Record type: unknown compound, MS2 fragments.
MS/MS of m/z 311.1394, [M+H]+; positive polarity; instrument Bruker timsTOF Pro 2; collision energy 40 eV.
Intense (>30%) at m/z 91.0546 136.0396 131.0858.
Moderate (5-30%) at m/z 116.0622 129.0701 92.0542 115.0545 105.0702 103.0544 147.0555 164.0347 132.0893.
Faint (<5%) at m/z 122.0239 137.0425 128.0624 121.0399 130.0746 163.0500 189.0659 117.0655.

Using [M+H]+, the arithmetic 311.1394 - 1.0073 gives 310.1321 Da for M.
Formula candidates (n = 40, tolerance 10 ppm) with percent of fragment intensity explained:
C18H18N2O3 +1.2 ppm, 94%
C15H19FN2O4 -2.5 ppm, 94%
C11H15FN8O2 +6.2 ppm, 93%
C15H22N2O3S -9.6 ppm, 95%
Tied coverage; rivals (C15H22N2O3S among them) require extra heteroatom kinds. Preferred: C18H18N2O3, +1.2 ppm, RDBE 11.
Here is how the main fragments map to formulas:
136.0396 C7H6NO2+, loss of C11H13NO
131.0858 C10H11+, loss of C8H8N2O3
129.0701 C10H9+, loss of C8H10N2O3
116.0622 C9H8+, loss of C9H11N2O3
91.0546 C7H7+, loss of C11H12N2O3; benzyl/tropylium
Give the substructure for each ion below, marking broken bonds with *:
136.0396 *c1cccc(C(=O)OC)n1
131.0858 *C1CCC1c1ccccc1
129.0701 *C1CCC1c1ccccc1
116.0622 *CCC(*)c1ccccc1
Spectrum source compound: COC(=O)c1cccc(C(=O)NC2CCC2c2ccccc2)n1, C18H18N2O3.
Note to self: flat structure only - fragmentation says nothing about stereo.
